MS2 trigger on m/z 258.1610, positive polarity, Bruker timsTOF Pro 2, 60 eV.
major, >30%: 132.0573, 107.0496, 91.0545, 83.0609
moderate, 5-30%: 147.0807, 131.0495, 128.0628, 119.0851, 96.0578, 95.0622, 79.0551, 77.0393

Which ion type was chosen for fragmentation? [M+H]+
Which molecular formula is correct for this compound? C15H19N3O
Report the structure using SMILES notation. Cn1cncc1CNC1CCCOc2ccccc21
